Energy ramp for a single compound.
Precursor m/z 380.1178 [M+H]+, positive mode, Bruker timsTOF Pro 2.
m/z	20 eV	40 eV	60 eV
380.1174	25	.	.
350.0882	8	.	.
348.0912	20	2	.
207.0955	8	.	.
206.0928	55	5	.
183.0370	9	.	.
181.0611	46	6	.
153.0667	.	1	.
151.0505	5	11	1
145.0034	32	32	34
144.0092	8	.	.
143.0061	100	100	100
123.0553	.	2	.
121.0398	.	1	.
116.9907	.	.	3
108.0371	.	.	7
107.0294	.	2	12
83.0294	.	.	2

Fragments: 348.0912 C17H16ClFN3O2+; 206.0928 C10H12N3O2+; 181.0611 C8H9N2O3+; 151.0505 C7H7N2O2+; 143.0061 C7H5ClF+; 107.0294 C7H4F+
Formula: C18H19ClFN3O3
Smiles: COCCn1nc(C(=O)N(Cc2c(F)cccc2Cl)C2CC2)ccc1=O
